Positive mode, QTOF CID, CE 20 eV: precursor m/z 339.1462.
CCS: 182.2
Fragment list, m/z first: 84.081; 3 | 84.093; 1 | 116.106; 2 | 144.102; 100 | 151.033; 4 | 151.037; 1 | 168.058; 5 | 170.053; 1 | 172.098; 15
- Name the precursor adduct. [M+H]+
- What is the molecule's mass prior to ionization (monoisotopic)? 338.1397
- PRECURSOR_FORMULA: C17H24ClN2O3+
- Key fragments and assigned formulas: 172.098 C8H14NO3+, 168.058 C9H11ClN+, 144.102 C7H14NO2+
- Which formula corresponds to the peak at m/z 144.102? C7H14NO2+
- Mass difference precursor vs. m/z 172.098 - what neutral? C9H10ClN
- Chemical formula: C17H23ClN2O3
- How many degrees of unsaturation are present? 7
- Does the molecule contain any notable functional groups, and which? amide; methoxy; benzene ring; aryl chloride
- Proposed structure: COCC(=O)NC(C(=O)NC1CC1c1cccc(Cl)c1)C(C)C
- Which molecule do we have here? (2S)-N-[2-(3-chlorophenyl)cyclopropyl]-2-(2-methoxyacetamido)-3-methylbutanamide
